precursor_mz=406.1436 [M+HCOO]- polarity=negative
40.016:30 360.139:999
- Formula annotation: C18H23N3O3S
- Rings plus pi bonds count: 9
- Structure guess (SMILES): O=S(=O)(NC1CC(Cn2cccn2)CC1O)c1cccc(C2CC2)c1
- MS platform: Orbitrap ID-X
- Energy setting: NCE 15
